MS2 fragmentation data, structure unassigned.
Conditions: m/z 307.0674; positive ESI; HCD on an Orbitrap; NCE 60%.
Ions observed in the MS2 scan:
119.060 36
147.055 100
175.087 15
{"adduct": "[M+H]+", "neutral_mass": "306.0609", "precursor_ion": "C13H15N4OS2+", "fragments": "175.087 C10H11N2O+, 147.055 C8H7N2O+, 119.060 C7H7N2+", "formula": "C13H14N4OS2", "rdbe": "9", "groups": "thioether, benzene ring, imidazole", "smiles": "s1c(C)nnc1SCCCn1c(=O)[nH]c2ccccc21"}
